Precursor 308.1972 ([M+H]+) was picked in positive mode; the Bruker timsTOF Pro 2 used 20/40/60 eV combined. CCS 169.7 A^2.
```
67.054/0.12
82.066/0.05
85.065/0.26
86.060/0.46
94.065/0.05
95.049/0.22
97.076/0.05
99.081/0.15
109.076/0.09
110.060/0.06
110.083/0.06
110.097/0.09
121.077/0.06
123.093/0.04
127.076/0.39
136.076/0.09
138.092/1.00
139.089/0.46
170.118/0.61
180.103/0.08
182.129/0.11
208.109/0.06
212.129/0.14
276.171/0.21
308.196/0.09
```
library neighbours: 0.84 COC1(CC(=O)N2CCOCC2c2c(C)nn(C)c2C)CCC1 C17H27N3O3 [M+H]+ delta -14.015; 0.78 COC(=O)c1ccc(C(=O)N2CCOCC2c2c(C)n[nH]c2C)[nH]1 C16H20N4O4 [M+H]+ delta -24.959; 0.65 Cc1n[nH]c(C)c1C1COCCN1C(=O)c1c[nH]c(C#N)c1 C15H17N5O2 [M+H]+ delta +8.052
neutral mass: 307.1896
formula: C16H25N3O3
precursor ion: C16H26N3O3+
smiles: COCC1(CC(=O)N2CCOCC2c2c(C)n[nH]c2C)CC1
